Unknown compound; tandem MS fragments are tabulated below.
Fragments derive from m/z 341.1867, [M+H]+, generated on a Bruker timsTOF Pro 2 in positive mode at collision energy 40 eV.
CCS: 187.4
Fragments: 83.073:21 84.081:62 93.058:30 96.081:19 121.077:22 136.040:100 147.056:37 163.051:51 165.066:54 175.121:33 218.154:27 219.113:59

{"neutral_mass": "340.1787", "precursor_ion": "C20H25N2O3+", "fragments": "219.113 C12H15N2O2+; 165.066 C8H9N2O2+; 163.051 C8H7N2O2+; 136.040 C7H6NO2+; 84.081 C5H10N+", "diagnostic_ions": "84.081 = tetrahydropyridinium (piperidine type)", "formula": "C20H24N2O3", "rdbe": "10", "groups": "carboxylic acid; tertiary amine; benzene ring; pyridine; piperidine", "smiles": "c1(OC2CCN(Cc3ncccc3C(=O)O)CC2)cc(C)ccc1C"}
